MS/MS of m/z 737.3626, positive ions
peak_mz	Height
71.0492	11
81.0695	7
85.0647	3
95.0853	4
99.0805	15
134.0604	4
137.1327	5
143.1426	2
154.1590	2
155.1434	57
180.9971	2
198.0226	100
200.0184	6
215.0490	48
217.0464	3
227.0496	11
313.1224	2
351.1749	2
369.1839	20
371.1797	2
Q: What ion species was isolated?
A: [2M+H]+
Q: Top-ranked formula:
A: C18H28N2O4S
Q: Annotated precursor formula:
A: C36H57N4O8S2+
Q: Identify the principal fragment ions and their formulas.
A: 369.1839 C18H29N2O4S+; 198.0226 C8H8NO3S+; 155.1434 C10H19O+; 137.1327 C10H17+; 99.0805 C6H11O+; 95.0853 C7H11+; 81.0695 C6H9+; 71.0492 C4H7O+
Q: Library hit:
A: N-[(2-tert-butyloxan-3-yl)methyl]-4-methyl-3-sulfamoylbenzamide
Q: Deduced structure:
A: Cc1ccc(C(=O)NCC2CCCOC2C(C)(C)C)cc1S(N)(=O)=O
Q: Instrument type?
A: Bruker timsTOF Pro 2
Q: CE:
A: 60 eV
Q: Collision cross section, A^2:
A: 270.1
